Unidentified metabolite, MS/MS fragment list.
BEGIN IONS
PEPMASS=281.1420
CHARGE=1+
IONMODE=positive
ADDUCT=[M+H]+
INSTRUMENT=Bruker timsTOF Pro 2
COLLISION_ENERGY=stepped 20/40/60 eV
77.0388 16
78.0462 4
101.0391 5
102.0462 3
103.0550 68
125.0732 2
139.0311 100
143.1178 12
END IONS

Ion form [M+H]+; neutral M computed as 281.1420 - 1.0073 = 280.1347.
Mass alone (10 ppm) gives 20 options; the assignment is C15H21ClN2O, error +1.7 ppm, RDBE 6.
Working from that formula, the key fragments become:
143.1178 C7H15N2O+, loss of C8H7Cl
139.0311 C8H8Cl+, loss of C7H14N2O
103.0550 C8H7+, loss of C7H15ClN2O
101.0391 C8H5+, loss of C7H17ClN2O
78.0462 C6H6+, loss of C9H16ClN2O
77.0388 C6H5+, loss of C9H17ClN2O; phenyl
Substructure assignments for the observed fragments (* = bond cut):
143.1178 *N(C(=O)C(N)CC)C1CC1
139.0311 *C(C)c1ccc(Cl)cc1
103.0550 *c1ccc(C(*)C)cc1
101.0391 *c1ccc(C(*)C)cc1
Assigned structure CCC(N)C(=O)N(C1CC1)C(C)c1ccc(Cl)cc1; molecular formula C15H21ClN2O.
